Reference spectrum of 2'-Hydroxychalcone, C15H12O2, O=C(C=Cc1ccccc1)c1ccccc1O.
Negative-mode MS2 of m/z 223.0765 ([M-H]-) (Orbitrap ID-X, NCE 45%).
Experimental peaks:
93.0346: 19 <C6H5O->, 117.0348: 33 <C8H5O->, 119.0505: 2 <C8H7O->, 145.0298: 3 <C9H5O2->, 193.0663: 7, 195.0819: 100 <C14H11O->, 205.0663: 2 <C15H9O->, 221.0612: 10, 223.0769: 14 <C15H11O2->
